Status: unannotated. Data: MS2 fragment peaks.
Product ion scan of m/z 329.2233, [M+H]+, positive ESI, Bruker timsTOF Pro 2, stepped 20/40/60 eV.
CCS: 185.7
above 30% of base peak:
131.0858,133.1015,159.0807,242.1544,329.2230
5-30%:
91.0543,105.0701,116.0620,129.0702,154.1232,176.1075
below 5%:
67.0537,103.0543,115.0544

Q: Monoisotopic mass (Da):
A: 328.2151
Q: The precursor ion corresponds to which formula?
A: C20H29N2O2+
Q: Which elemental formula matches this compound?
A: C20H28N2O2
Q: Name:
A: N-[(1R,2S)-2-(3-hydroxypyrrolidin-1-yl)cyclopentyl]-7-methyl-2,3-dihydro-1H-indene-4-carboxamide
Q: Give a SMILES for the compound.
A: Cc1ccc(C(=O)NC2CCCC2N2CCC(O)C2)c2c1CCC2
